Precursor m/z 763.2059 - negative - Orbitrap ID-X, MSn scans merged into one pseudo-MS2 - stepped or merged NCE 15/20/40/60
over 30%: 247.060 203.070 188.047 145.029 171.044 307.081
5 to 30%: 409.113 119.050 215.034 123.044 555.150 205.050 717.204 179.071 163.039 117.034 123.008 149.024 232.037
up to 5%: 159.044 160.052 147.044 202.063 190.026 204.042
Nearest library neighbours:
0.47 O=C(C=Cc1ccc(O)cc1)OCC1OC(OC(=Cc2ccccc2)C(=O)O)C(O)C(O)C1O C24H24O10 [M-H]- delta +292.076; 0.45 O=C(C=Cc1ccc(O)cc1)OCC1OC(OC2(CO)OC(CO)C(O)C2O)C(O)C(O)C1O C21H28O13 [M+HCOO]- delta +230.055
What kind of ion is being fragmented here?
[M+HCOO]-
Elemental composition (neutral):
C34H38O17
What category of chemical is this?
Organooxygen compounds
Functional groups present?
ester, phenol, alcohol, methoxy, glycoside, benzene ring
Proper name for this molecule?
Aloenin B
Resolved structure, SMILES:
OCC1OC(Oc2cc(C)c(-c3cc(OC)cc(=O)o3)c(OC3OC(CO)C(O)C(O)C3OC(=O)C=Cc3ccc(O)cc3)c2)C(O)C(O)C1O
